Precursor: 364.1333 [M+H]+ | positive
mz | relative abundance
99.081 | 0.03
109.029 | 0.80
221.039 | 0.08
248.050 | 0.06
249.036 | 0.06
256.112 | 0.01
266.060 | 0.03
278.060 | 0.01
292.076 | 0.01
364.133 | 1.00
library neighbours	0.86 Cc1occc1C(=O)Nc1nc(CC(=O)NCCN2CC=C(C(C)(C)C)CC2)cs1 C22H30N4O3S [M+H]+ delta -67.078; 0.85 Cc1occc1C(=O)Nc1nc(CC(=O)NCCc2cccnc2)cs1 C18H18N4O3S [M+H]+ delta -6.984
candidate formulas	C17H21N3O4S (+2.1 ppm), C13H21N3O9 (-4.8 ppm), C19H22ClNO4 (+6.3 ppm), C8H20F3N9S2 (+6.9 ppm), C14H22F5NO2S (-8.6 ppm); 94 CHNOPSFCl formulas within 10 ppm
formula	C17H21N3O4S
smiles	Cc1occc1C(=O)Nc1nc(CC(=O)NC(C)C2CCOC2)cs1
name	2-methyl-N-[4-({[1-(oxolan-3-yl)ethyl]carbamoyl}methyl)-1,3-thiazol-2-yl]furan-3-carboxamide
instrument	Bruker timsTOF Pro 2
collision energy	stepped 20/40/60 eV
ccs	187.4
